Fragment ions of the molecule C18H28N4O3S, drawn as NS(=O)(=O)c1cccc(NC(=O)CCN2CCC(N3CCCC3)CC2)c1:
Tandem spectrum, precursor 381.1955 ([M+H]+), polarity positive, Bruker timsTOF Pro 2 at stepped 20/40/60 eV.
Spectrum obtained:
strong (>30%): 381.197 [C18H29N4O3S+] 96.081 [C6H10N+]
medium (5-30%): 310.122 [C14H20N3O3S+] 199.018 110.097 [C7H12N+] 227.049 112.113 [C7H14N+] 138.092 [C8H12NO+]
Ion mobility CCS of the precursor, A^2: 183.8
